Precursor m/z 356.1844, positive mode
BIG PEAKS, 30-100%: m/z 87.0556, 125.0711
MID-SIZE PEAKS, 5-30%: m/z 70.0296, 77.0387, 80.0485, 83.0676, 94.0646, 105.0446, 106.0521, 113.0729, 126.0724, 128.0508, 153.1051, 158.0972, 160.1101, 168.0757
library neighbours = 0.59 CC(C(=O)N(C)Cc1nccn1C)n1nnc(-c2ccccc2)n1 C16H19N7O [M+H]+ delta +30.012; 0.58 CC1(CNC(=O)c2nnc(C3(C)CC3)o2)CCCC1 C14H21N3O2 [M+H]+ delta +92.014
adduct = [M+H]+
neutral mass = 355.1757
candidate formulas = C15H26N5O3P (-0.6 ppm), C15H30ClNO6 (+2.7 ppm), C19H27F2NOS (-2.9 ppm), C17H21N7O2 (+4.1 ppm), C12H21F4N7O (+7.7 ppm); 43 CHNOPSFCl formulas within 10 ppm
formula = C17H21N7O2
fragments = 125.0711 C6H9N2O+; 87.0556 C3H7N2O+; 70.0296 C3H4NO+
diagnostic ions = 77.0387 = phenyl
smiles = O=C(Cn1nnc(-c2ccccc2)n1)N1CCC(N2CCNC2=O)CC1
instrument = Bruker timsTOF Pro 2
collision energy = 60 eV
ccs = 186.9
